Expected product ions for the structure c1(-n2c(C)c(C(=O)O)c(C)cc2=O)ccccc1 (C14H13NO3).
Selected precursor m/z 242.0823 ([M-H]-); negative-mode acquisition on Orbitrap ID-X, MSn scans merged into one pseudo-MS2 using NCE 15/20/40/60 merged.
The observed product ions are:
198.0918;1.00 [C13H12NO-] 116.0504;0.42 92.0503;0.41 [C6H6N-] 183.0683;0.38 [C12H9NO-] 242.0816;0.25 [C14H12NO3-] 79.0551;0.16 [C6H7-] 140.0504;0.13 170.0972;0.10 [C12H12N-] 156.0816;0.08 [C11H10N-] 41.0030;0.07 162.0922;0.06 206.0817;0.05
